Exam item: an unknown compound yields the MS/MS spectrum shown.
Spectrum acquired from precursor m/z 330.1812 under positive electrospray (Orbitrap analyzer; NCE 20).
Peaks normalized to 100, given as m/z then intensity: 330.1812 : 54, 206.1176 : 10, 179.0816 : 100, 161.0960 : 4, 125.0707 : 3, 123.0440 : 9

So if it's [M+H]+, the molecule itself is 330.1812 - 1.0073 = 329.1739 Da.
5 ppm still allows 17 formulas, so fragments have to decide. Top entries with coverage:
C18H23N3O3 -0.1 ppm, 100%
C12H24N7O2P +3.1 ppm, 100%
C15H24FN3O4 -3.5 ppm, 100%
Tie-break: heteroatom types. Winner C18H23N3O3 (-0.1 ppm, RDBE 9); runner-up C12H24N7O2P needs more element kinds.
Identify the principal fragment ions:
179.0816 C9H11N2O2+, loss of C9H13NO
125.0707 C6H9N2O+, loss of C12H15NO2
Fragment-to-structure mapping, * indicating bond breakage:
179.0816 *C(=O)Cn1cnc(C(C)C)cc1=O
These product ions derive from n1(CC(=O)NCCc2cccc(OC)c2)cnc(C(C)C)cc1=O, molecular formula C18H23N3O3.
